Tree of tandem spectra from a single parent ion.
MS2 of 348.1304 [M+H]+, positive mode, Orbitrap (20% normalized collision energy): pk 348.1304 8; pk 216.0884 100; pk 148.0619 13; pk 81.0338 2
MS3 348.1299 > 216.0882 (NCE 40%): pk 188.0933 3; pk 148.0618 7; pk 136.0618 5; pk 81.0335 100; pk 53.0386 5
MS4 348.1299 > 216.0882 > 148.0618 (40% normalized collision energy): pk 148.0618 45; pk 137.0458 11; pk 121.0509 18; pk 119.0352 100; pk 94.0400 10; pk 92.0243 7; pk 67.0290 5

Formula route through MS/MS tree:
C15H18N5O5+ -(C5H8O4)-> C10H10N5O+ -(C4H4O)-> C6H6N5+
1. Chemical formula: C15H17N5O5
2. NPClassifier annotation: Alkaloids / Pseudoalkaloids
3. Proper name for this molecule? Kinetin riboside
4. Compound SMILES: OCC1OC(n2cnc3c(NCc4ccco4)ncnc32)C(O)C1O
